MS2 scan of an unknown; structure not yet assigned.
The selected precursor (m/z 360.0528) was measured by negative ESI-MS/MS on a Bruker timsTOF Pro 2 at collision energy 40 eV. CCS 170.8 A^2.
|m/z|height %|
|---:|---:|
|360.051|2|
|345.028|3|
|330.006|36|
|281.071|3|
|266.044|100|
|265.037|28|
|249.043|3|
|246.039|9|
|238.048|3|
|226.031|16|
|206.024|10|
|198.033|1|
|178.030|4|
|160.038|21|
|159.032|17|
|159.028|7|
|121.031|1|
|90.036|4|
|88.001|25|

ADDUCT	[M-H]-
FORMULA	C15H14F3NO4S
SMILES	COc1ccc(OC)c(S(=O)(=O)Nc2ccccc2C(F)(F)F)c1
